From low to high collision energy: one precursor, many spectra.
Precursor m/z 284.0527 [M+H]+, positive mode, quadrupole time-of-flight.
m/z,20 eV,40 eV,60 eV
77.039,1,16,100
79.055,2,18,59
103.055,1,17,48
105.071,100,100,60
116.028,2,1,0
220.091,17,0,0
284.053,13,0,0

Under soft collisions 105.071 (C8H9+) leads; under hard collisions 77.039 (C6H5+) leads.
Fragments: 105.071 C8H9+; 103.055 C8H7+; 79.055 C6H7+; 77.039 C6H5+
Formula: C11H13N3O2S2
Smiles: Cc1nnc(NS(=O)(=O)CCc2ccccc2)s1
Name: N-(5-methyl-1,3,4-thiadiazol-2-yl)-2-phenylethane-1-sulfonamide
